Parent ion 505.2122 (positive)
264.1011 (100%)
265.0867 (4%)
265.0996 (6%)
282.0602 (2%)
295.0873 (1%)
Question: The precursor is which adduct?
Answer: [2M+Na]+
Question: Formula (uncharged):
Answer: C15H15NO2
Question: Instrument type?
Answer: Bruker timsTOF Pro 2
Question: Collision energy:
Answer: 20/40 eV combined
